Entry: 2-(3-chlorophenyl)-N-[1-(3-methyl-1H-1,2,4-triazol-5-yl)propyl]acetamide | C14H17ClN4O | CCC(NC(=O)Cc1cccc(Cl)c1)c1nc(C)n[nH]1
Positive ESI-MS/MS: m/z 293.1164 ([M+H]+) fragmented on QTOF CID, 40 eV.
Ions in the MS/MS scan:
83.060 24, 84.056 22, 96.056 168, 124.088 1000, 125.016 221.
